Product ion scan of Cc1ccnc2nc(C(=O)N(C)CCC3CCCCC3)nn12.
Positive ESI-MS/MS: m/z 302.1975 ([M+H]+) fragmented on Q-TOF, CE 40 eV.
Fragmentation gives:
strong (>30%): 174.0784 161.0467 192.0888 135.0675
medium (5-30%): 69.0703 93.0455 302.1984
weak (<5%): 83.0857 163.0621 72.0448
